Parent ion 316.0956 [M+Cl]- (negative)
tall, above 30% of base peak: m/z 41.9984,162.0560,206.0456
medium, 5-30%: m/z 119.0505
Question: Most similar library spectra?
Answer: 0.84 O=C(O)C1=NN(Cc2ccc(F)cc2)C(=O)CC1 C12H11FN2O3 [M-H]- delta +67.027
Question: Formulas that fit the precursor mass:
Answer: C14H19NO5 (-0.4 ppm), C10H15F4N5 (-0.6 ppm), C9H20ClN5O3 (+2.6 ppm), C15H23NS2 (-3.5 ppm), C15H20FNOS (+4.4 ppm); 9 CHNOPSFCl formulas within 5 ppm
Question: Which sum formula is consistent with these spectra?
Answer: C14H19NO5
Question: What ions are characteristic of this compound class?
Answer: 41.9984 = cyanate
Question: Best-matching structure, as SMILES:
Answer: CC(C)(C)OC(=O)NC(CC(=O)O)c1cccc(O)c1
Question: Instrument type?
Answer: Orbitrap ID-X, MSn scans merged into one pseudo-MS2
Question: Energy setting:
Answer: merged NCE 15/20/40/60
